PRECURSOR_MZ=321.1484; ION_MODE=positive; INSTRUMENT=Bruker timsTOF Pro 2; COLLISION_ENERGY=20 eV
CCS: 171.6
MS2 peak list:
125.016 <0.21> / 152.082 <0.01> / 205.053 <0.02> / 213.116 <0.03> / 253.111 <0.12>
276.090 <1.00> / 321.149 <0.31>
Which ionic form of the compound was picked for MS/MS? [M+H]+
Note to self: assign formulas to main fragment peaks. 276.090 C14H15ClN3O+, 253.111 C13H18ClN2O+, 125.016 C7H6Cl+
Neutral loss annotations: C2H7N (dimethylamine or ethylamine) to 276.090
Hallmark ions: 125.016 = chlorobenzyl
So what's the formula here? C16H21ClN4O
What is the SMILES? C(C(=O)N(CCN(C)C)Cc1ccc(Cl)cc1)n1cccn1
